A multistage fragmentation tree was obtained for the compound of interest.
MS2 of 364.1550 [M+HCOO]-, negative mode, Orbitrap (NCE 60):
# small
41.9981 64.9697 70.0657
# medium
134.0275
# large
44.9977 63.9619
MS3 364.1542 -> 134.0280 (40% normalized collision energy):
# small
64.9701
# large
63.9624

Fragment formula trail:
C14H26N3O6S- -(C10H18N2O4)-> C4H8NO2S-
Empirical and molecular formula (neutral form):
C13H25N3O4S
Write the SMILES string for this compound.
C1CN(C(=O)NCCN2CCOCC2(C)C)CCS1(=O)=O
